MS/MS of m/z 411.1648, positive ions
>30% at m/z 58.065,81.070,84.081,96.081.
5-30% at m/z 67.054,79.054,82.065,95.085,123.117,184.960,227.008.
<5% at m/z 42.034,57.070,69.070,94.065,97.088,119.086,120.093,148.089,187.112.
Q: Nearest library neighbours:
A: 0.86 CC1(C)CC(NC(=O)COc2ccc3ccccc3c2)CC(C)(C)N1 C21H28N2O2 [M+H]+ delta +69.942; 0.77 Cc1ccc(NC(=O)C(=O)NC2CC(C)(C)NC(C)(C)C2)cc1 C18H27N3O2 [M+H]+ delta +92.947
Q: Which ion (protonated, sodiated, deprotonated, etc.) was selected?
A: [M+H]+
Q: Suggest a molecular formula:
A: C20H31BrN2O2
Q: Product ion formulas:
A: 123.117 C9H15+, 96.081 C6H10N+, 84.081 C5H10N+, 81.070 C6H9+, 58.065 C3H8N+
Q: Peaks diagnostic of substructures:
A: 84.081 = tetrahydropyridinium (piperidine type)
Q: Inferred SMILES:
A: CC(C)c1ccc(OCC(=O)NC2CC(C)(C)NC(C)(C)C2)c(Br)c1
Q: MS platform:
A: Orbitrap ID-X
Q: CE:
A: NCE 60
